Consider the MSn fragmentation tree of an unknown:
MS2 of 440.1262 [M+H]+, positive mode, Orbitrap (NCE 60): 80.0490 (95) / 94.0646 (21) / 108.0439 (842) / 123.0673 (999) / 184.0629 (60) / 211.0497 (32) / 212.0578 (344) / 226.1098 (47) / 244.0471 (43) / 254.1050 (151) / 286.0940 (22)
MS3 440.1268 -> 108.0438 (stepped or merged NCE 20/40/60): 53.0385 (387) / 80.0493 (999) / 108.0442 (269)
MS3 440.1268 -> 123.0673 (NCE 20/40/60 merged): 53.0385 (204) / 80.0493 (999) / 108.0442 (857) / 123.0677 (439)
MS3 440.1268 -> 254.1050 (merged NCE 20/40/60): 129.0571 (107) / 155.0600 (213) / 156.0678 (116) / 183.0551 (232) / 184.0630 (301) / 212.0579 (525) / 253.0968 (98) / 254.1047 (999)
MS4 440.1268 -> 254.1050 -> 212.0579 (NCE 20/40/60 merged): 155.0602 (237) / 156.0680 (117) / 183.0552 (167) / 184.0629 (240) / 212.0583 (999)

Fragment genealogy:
C22H22N3O5S+ -(C16H16N2O4S)-> C6H6NO+
C22H22N3O5S+ -(C15H13N2O4S)-> C7H9NO+
Give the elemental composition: C22H21N3O5S
Predicted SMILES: CCCN1C(=O)c2cc(S(=O)(=O)Nc3ccccc3OC)ccc2Oc2cccnc21
What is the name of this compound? N-(2-methoxyphenyl)-10-oxo-11-propyl-10,11-dihydropyrido[3,2-b][1,4]benzoxazepine-8-sulfonamide
